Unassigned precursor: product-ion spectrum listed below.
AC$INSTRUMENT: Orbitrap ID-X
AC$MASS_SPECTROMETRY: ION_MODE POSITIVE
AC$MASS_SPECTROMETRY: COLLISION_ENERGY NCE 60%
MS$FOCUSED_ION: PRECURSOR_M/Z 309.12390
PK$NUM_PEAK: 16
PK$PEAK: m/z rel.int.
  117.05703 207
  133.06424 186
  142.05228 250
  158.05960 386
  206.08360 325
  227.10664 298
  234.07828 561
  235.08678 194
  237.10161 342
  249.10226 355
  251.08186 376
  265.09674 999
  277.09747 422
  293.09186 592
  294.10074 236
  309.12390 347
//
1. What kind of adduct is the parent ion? [M+H]+
2. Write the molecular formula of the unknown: C18H16N2O3
3. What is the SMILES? c1(-c2ncncc2-c2ccc(OC)cc2)ccc(OC)cc1O
